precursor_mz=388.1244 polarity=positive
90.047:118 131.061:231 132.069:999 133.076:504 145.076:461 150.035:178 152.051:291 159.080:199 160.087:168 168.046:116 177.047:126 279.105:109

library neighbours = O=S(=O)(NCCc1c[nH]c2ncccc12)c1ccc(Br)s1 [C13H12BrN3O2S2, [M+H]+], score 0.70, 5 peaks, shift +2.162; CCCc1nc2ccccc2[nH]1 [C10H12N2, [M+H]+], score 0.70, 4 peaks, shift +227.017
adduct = [M+H]+
candidate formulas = C11H18N9O5P (+0.7 ppm), C18H18FN5O2S (+1.5 ppm), C15H25ClF2NO4P (-1.7 ppm), C18H21N5OS2 (-4.2 ppm), C21H17N5OS (+4.5 ppm); 66 CHNOPSFCl formulas within 5 ppm
formula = C18H18FN5O2S
smiles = O=S(C)(=N)Cc1cccc(Nc2ncnc(-c3ccc(F)cc3OC)n2)c1
name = Atuveciclib
instrument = Orbitrap ID-X
collision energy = 60% (normalized)
